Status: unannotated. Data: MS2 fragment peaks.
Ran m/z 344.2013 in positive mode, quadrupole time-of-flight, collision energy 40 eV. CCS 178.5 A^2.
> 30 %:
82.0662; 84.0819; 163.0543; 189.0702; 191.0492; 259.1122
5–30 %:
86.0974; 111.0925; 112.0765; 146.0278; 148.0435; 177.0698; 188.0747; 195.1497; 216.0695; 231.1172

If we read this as [M+H]+, the neutral should be 344.2013 - 1.0073 = 343.1940 Da.
We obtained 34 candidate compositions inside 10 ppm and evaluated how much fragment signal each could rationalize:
C16H29N3O3S +3.1 ppm, 100%
C10H30N7O2PS +6.1 ppm, 88%
C9H26FN9O2S +7.6 ppm, 88%
Given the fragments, C16H29N3O3S is the most plausible formula (+3.1 ppm; RDBE 4).
Main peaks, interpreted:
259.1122 C11H19N2O3S+, loss of piperidine (C5H11N)
231.1172 C10H19N2O2S+, loss of C6H11NO
188.0747 C8H14NO2S+, loss of C8H16N2O
148.0435 C5H10NO2S+, loss of C11H20N2O
111.0925 C6H11N2+, loss of C10H19NO3S
84.0819 C5H10N+, loss of C11H20N2O3S; tetrahydropyridinium (piperidine type)
82.0662 C5H8N+, loss of C11H22N2O3S
Q: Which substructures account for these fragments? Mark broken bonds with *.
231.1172 *C1CCN(S(=O)(=O)N2CCCCC2)CC1
148.0435 *S(=O)(=O)N1CCCCC1
Identified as N-(pent-4-en-2-yl)-1-(piperidine-1-sulfonyl)piperidine-4-carboxamide (C16H29N3O3S); SMILES: C=CCC(C)NC(=O)C1CCN(S(=O)(=O)N2CCCCC2)CC1
